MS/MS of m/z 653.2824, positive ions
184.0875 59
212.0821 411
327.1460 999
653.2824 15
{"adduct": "[2M+H]+", "neutral_mass": "326.1379", "formula": "C17H18N4O3", "smiles": "c1(C(=O)N2CCC(C(=O)O)C2)cccc(Nc2ccc(C)nn2)c1", "instrument": "Bruker timsTOF Pro 2", "collision_energy": "stepped 20/40/60 eV", "ccs": "238.9"}
